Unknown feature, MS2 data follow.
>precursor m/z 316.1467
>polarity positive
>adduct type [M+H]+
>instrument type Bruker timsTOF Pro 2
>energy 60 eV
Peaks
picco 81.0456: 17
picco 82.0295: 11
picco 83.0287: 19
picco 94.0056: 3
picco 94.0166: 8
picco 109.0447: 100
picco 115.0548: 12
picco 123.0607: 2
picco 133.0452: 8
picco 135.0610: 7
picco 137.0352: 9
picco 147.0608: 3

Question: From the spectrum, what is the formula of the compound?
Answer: C17H18FN3O2
Question: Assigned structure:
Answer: COc1ccc(C(=O)N2CCCC2Cc2ccc(F)cc2)nn1
Question: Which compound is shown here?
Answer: 3-{2-[(4-fluorophenyl)methyl]pyrrolidine-1-carbonyl}-6-methoxypyridazine
